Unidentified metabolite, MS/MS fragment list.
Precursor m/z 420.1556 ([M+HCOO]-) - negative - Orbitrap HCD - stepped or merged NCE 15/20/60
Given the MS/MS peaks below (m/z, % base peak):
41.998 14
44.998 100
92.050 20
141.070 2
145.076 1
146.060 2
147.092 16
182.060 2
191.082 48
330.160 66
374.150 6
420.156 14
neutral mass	375.1583
precursor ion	C23H22N3O5-
fragments	374.150 C22H20N3O3-, 330.160 C21H20N3O-, 191.082 C10H11N2O2-, 147.092 C9H11N2-, 92.050 C6H6N-, 44.998 CHO2-, 41.998 CNO-
neutral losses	CH2O2 (formic acid from the adduct) to 374.150
diagnostic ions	41.998 = cyanate
formula	C22H21N3O3
rdbe	14
groups	urea, carbamate, benzene ring
smiles	O=C(NCc1cccc2ccccc12)NCC1CN(c2ccccc2)C(=O)O1
